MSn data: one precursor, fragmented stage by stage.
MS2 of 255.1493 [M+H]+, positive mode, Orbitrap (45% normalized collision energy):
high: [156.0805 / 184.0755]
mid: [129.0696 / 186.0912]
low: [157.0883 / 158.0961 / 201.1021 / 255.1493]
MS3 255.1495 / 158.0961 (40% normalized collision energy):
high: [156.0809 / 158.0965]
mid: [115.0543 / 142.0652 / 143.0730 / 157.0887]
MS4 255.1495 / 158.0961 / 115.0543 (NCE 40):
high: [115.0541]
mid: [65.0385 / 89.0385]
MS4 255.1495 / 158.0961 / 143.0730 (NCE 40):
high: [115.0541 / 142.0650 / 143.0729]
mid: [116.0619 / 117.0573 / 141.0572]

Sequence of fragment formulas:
C16H19N2O+, minus C5H7NO gives C11H12N+, minus C2H5N gives C9H7+
C16H19N2O+, minus C5H7NO gives C11H12N+, minus CH3 gives C10H9N+
- Chemical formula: C16H18N2O
- Molecular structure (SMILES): Cc1ccc2nc(C)c(C(=O)NCC3CC3)cc2c1
